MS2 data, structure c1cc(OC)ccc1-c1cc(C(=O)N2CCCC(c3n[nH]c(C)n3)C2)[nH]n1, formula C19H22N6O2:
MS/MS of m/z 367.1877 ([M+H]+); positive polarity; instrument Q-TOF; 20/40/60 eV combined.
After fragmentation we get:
mz,intensity
91.054,5
138.103,15
146.061,68
150.103,7
167.130,41
173.072,8
201.067,100
367.189,93
